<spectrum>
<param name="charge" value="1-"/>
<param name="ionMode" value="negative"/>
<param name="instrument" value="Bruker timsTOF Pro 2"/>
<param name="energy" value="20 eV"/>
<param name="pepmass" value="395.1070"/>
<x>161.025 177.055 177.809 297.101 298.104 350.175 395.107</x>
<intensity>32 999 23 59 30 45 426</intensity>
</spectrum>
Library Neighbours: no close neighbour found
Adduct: [M-H]-
Candidate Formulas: C21H20N2O4S (-0.3 ppm), C22H16N6S (-3.6 ppm), C17H19F2N4O3P (-5.1 ppm), C11H24O15 (+7.0 ppm), C24H22ClFS (+7.1 ppm); 181 CHNOPSFCl formulas within 10 ppm
Formula: C21H20N2O4S
Smiles: COc1ccc2c(c1)OCC(C(=O)Nc1cccc(OCc3cscn3)c1)C2
